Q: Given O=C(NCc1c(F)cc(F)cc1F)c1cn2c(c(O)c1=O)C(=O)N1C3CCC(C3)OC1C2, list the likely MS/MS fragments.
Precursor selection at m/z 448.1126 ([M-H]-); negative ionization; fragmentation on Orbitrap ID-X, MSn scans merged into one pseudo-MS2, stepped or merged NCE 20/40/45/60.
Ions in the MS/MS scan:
m/z,Intensity,Annotation
448.1104,536,C21H17F3N3O5-
364.0535,72,
286.0821,349,C14H12N3O4-
202.0250,896,C9H4N3O3-
201.0172,202,
177.0299,999,C8H5N2O3-
176.0221,163,C8H4N2O3-
175.0142,83,C8H3N2O3-
173.0224,111,
160.9986,64,C7HN2O3-
159.0194,93,C8H3N2O2-
150.0191,56,C7H4NO3-
149.0351,67,C7H5N2O2-
119.0247,81,C6H3N2O-
65.9982,88,C3NO-
41.9982,146,CNO-
